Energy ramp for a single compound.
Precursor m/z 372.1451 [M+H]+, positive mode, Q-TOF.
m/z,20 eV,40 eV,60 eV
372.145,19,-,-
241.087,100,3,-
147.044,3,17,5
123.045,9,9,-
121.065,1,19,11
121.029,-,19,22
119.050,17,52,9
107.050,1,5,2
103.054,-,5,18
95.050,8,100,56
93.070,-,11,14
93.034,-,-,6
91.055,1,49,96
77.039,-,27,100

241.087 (C15H13O3+) dominates at low energy and 77.039 (C6H5+) at high energy.
- Which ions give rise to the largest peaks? 241.087 C15H13O3+; 147.044 C9H7O2+; 121.065 C8H9O+; 121.029 C7H5O2+; 119.050 C8H7O+; 103.054 C8H7+; 95.050 C6H7O+; 93.070 C7H9+
- Molecular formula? C20H21NO6
- Predicted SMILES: O=C(O)C1CN(C(=O)c2ccccc2OCCOc2ccccc2)CCO1
